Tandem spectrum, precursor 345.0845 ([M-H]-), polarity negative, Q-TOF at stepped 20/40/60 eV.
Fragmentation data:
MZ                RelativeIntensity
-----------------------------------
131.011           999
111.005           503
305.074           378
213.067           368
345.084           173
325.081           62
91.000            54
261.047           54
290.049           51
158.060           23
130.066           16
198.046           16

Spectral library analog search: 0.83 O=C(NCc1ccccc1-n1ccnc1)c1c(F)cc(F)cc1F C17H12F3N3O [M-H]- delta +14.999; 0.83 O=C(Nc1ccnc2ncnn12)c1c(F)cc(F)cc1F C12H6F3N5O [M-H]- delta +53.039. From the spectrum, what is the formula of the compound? C18H13F3N2O2. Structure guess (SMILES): Cn1c(=O)c(CNC(=O)c2ccc(F)c(F)c2F)cc2ccccc21.
